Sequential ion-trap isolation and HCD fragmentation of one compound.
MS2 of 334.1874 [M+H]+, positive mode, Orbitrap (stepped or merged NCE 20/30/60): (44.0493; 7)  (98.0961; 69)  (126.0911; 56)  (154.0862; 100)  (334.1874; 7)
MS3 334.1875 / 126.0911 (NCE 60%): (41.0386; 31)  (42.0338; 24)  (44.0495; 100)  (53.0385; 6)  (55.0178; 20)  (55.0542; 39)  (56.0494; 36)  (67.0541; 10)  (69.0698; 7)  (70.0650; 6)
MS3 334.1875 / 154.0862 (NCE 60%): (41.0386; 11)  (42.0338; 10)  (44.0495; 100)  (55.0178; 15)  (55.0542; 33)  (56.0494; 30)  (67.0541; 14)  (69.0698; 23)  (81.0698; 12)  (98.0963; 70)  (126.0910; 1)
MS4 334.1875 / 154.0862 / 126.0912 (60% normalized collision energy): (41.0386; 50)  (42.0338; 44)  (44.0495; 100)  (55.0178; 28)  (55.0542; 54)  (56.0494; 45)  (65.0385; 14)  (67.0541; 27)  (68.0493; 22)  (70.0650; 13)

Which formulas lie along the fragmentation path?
C16H24N5O3+, minus C9H12N4O2 gives C7H12NO+
C16H24N5O3+, minus C8H12N4O gives C8H12NO2+, minus CO gives C7H12NO+
1. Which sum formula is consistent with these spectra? C16H23N5O3
2. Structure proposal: O=C(CN1CCCCCC1=O)NC1CCN(c2ncc[nH]c2=O)C1
